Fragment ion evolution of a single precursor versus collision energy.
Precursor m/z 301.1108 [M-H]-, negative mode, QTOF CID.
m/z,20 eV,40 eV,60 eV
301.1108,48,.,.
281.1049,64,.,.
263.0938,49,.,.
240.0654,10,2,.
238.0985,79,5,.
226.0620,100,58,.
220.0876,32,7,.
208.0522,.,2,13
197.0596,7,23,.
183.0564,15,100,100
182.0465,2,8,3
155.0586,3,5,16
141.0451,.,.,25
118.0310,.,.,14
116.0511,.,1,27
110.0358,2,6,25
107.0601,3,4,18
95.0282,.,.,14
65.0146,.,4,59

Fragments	281.1049 C15H13N4O2-; 263.0938 C15H11N4O-; 240.0654 C12H8N4O2-; 238.0985 C14H12N3O-; 226.0620 C12H8N3O2-; 220.0876 C14H10N3-; 208.0522 C12H6N3O-; 155.0586 C5H7N4O2-
Formula	C15H15FN4O2
Smiles	NC(=O)c1cc(C(=O)N(Cc2ccccc2F)C2CC2)n[nH]1
